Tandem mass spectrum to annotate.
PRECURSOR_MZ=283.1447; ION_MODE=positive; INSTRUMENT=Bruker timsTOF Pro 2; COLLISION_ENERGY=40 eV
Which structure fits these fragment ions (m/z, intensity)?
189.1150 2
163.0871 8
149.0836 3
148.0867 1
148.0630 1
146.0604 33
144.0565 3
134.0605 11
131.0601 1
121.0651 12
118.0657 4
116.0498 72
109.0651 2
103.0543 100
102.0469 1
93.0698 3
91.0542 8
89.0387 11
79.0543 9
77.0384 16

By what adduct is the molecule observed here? [M+H]+. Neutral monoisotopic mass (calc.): 282.1368. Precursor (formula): C17H19N2O2+. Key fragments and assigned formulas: 146.0604 C9H8NO+; 121.0651 C8H9O+; 116.0498 C8H6N+; 103.0543 C8H7+; 77.0384 C6H5+. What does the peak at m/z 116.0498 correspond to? C8H6N+. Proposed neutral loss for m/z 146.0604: C8H11NO. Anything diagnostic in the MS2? 91.0542 = benzyl/tropylium, 77.0384 = phenyl. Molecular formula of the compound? C17H18N2O2. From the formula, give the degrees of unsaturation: 10. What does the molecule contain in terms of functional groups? alcohol; methoxy; secondary amine; nitrile; benzene ring. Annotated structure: COc1cc(C#N)ccc1CNC(CO)c1ccccc1.
